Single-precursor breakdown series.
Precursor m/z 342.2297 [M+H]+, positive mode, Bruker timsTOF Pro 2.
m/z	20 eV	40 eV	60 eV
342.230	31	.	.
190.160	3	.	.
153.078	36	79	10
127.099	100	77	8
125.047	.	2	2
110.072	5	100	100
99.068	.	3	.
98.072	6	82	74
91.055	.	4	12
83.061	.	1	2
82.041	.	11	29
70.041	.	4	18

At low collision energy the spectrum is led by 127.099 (C5H11N4+); at high energy, 110.072 (C5H8N3+) takes over.
1. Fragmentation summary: 153.078 C6H9N4O+; 127.099 C5H11N4+; 110.072 C5H8N3+; 98.072 C4H8N3+; 91.055 C7H7+; 82.041 C3H4N3+; 70.041 C2H4N3+
2. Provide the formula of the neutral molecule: C19H27N5O
3. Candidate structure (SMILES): CCn1cnnc1CNC(=O)NCC1CCC(c2ccccc2)CC1
